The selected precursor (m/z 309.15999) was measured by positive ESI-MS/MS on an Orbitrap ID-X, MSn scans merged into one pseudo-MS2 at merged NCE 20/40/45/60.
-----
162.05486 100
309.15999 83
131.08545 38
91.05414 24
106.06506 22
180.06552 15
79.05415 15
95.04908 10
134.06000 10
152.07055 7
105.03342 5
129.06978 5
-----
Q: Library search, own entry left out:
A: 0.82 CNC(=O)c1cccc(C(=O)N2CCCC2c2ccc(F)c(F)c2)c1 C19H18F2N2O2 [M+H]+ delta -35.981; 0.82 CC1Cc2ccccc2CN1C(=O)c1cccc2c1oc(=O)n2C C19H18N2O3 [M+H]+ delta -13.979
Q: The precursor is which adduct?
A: [M+H]+
Q: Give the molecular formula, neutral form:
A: C19H20N2O2
Q: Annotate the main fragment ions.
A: 162.05486 C9H8NO2+, 134.06000 C8H8NO+, 131.08545 C10H11+, 129.06978 C10H9+, 106.06506 C7H8N+, 105.03342 C7H5O+, 91.05414 C7H7+, 79.05415 C6H7+
Q: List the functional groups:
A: amide, aniline nitrogen, benzene ring, pyrrolidine
Q: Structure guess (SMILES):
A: O=C(c1cccc2c1OCCN2)N1CCC(c2ccccc2)C1
